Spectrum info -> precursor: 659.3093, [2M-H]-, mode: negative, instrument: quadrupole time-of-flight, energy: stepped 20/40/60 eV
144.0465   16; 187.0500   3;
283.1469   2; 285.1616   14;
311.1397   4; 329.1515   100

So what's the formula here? C18H22N2O4
Which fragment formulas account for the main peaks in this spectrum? 329.1515 C18H21N2O4-; 311.1397 C18H19N2O3-; 285.1616 C17H21N2O2-; 144.0465 C9H6NO-
Molecular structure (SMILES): CC(C)CC(CNC(=O)c1cccc(-c2cnco2)c1)CC(=O)O
